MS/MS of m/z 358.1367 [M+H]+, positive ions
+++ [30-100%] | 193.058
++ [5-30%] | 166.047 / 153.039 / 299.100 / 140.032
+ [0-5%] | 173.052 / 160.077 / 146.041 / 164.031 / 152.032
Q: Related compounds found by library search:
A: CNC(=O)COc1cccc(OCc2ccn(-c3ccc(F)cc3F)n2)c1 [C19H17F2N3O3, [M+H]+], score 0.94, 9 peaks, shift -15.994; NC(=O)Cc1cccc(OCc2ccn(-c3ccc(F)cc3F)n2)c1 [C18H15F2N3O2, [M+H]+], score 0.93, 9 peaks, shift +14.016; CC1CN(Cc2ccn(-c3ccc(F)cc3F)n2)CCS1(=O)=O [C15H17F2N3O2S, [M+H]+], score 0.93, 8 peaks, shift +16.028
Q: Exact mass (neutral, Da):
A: 357.1289
Q: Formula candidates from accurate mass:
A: C11H19ClF3N7O (+0.7 ppm), C19H17F2N3O2 (+1.5 ppm), C17H19N5O2S (+9.7 ppm); 78 CHNOPSFCl formulas within 10 ppm
Q: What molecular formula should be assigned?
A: C19H17F2N3O2
Q: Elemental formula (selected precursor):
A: C19H18F2N3O2+
Q: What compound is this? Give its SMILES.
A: CNC(=O)Cc1cccc(OCc2ccn(-c3ccc(F)cc3F)n2)c1
Q: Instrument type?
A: Bruker timsTOF Pro 2
Q: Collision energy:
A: 40 eV
Q: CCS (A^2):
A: 171.7
